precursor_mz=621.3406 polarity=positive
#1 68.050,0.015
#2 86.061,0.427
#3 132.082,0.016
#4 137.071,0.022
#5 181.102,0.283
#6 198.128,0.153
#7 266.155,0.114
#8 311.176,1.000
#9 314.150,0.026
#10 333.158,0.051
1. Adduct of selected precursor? [2M+H]+
2. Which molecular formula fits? C19H22N2O2
3. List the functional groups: amide, alcohol, secondary amine, benzene ring, pyrrolidine
4. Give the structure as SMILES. O=C(NCc1cccc(-c2cccc(C)c2)c1)C1CC(O)CN1
5. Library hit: (2R,4R)-4-hydroxy-N-({3'-methyl-[1,1'-biphenyl]-3-yl}methyl)pyrrolidine-2-carboxamide
6. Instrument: Bruker timsTOF Pro 2
7. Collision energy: 40 eV
8. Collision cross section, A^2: 234.7
